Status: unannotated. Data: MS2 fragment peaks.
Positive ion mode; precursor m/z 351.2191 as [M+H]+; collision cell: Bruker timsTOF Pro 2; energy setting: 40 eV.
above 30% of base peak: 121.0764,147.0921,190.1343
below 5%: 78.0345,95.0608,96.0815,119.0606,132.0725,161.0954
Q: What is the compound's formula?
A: C21H26N4O
Q: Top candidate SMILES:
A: C(=O)(C(C)N1CCN(c2ccccn2)CC1)N1CCCc2ccccc21
